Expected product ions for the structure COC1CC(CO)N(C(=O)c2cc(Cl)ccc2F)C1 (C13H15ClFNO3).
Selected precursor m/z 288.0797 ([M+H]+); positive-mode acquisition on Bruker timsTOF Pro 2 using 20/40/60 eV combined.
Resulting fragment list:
Ion m/z & Relative & ion \\
288.080 & 28 & C13H16ClFNO3+ \\
270.070 & 11 & C13H14ClFNO2+ \\
256.054 & 9 & C12H12ClFNO2+ \\
230.038 & 4 & C10H10ClFNO2+ \\
156.987 & 100 & C7H3ClFO+ \\
128.991 & 39 & C6H3ClF+ \\
114.092 & 6 & C6H12NO+ \\
108.985 & 10 &  \\
82.066 & 6 & C5H8N+ \\
